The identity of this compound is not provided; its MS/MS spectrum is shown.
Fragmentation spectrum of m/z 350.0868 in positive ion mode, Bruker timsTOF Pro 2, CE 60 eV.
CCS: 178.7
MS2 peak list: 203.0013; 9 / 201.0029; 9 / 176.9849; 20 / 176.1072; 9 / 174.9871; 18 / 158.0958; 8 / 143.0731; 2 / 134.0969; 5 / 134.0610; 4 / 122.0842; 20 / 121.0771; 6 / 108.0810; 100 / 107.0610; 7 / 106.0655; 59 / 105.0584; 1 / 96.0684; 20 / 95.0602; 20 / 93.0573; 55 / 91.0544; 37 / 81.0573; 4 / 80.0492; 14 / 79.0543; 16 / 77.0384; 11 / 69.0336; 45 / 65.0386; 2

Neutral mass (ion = [M+H]+): 350.0868 - 1.0073 = 349.0795 Da.
The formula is C16H20BrN3O (+1.6 ppm, RDBE 8).
Sub-formulas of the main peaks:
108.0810 C7H10N+, loss of C9H11BrN2O
106.0655 C7H8N+, loss of C9H13BrN2O
96.0684 C5H8N2+, loss of C11H13BrNO
95.0602 C5H7N2+, loss of C11H14BrNO
93.0573 C6H7N+, loss of C10H14BrN2O
91.0544 C7H7+, loss of C9H14BrN3O
69.0336 C4H5O+, loss of C12H16BrN3
Final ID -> Cc1ccc(NC(=O)CC(C)n2nc(C)c(Br)c2C)cc1 | C16H20BrN3O
